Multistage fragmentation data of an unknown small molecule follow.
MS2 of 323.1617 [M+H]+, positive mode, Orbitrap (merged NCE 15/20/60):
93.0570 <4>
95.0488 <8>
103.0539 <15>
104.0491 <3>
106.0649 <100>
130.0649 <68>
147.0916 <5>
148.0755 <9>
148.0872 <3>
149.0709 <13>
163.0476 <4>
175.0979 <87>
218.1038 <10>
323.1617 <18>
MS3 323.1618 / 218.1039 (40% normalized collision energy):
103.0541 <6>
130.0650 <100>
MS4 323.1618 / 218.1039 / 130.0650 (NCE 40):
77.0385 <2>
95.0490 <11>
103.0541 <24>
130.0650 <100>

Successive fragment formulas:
C17H19N6O+, minus C7H7N gives C10H12N5O+
{"formula": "C17H18N6O", "smiles": "O=C(NCCc1ccncc1)NCc1cn(-c2ccccc2)nn1"}
